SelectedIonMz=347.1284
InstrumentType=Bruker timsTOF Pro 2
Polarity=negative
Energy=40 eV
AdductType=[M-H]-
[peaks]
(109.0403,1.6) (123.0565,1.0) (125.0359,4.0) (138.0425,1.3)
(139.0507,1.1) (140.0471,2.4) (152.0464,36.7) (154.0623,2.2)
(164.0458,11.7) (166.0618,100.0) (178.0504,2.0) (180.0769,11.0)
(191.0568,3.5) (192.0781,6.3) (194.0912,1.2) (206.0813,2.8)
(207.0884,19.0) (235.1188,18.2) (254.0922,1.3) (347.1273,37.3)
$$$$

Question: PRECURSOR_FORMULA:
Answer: C17H20ClN4O2-
Question: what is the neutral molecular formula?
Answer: C17H21ClN4O2
Question: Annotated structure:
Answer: CC(c1ccccc1Cl)N1CCN(c2cc(=O)n(C)c(=O)[nH]2)CC1
